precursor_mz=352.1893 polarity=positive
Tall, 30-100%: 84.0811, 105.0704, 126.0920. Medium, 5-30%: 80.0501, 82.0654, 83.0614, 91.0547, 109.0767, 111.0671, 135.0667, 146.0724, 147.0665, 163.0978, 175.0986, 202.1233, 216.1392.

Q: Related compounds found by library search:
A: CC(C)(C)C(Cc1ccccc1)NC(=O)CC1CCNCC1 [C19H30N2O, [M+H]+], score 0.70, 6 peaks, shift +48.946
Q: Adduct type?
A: [M+H]+
Q: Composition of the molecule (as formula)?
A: C18H21N7O
Q: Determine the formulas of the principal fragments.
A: 126.0920 C7H12NO+; 105.0704 C8H9+; 84.0811 C5H10N+
Q: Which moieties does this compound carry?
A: amide; benzene ring; piperidine
Q: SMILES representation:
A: O=C(CCc1ccccc1)N1CCC(Nc2ccc3nnnn3n2)CC1
Q: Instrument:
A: Bruker timsTOF Pro 2
Q: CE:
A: 40 eV
Q: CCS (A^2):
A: 179.9
